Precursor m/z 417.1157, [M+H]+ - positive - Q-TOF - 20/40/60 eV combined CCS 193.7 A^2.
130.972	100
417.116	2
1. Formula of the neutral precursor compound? C20H21ClN4O2S
2. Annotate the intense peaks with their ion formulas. 130.972 C5H4ClS+
3. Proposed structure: c1cccc(-c2noc(CCC(=O)N3CCN(Cc4ccc(Cl)s4)CC3)n2)c1
